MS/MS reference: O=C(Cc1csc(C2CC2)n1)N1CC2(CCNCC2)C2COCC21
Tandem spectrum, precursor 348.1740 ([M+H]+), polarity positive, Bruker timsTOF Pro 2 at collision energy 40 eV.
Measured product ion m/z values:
m/z 70.9956 I 4
m/z 108.0814 I 3 "C7H10N+"
m/z 122.0966 I 4 "C8H12N+"
m/z 138.0374 I 100 "C7H8NS+"
m/z 140.1072 I 4 "C8H14NO+"
m/z 152.1072 I 2 "C9H14NO+"
m/z 154.1222 I 6 "C9H16NO+"
m/z 165.1400 I 3 "C10H17N2+"
m/z 166.0327 I 12 "C8H8NOS+"
m/z 166.1229 I 15 "C10H16NO+"
m/z 183.1497 I 63 "C10H19N2O+"
m/z 209.1285 I 5 "C11H17N2O2+"
m/z 348.1755 I 27 "C18H26N3O2S+"
